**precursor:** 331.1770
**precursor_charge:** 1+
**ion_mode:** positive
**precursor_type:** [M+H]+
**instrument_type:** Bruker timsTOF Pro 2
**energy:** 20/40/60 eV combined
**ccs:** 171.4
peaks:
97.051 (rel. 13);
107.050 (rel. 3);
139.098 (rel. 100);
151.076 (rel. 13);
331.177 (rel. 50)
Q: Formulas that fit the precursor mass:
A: C10H28ClN6O2P (-0.8 ppm), C17H22N4O3 (+1.6 ppm), C14H26ClF3N2O (+3.5 ppm), C10H19FN10O2 (+6.3 ppm), C13H18N10O (+9.7 ppm); 39 CHNOPSFCl formulas within 10 ppm
Q: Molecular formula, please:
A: C17H22N4O3
Q: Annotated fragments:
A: 151.076 C9H11O2+, 139.098 C6H11N4+, 97.051 C3H5N4+
Q: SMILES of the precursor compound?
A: COc1ccc(CCC(=O)Nc2nnc3n2CCCC3)cc1OC
Q: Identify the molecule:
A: 3-(3,4-dimethoxyphenyl)-N-{5H,6H,7H,8H-[1,2,4]triazolo[4,3-a]pyridin-3-yl}propanamide
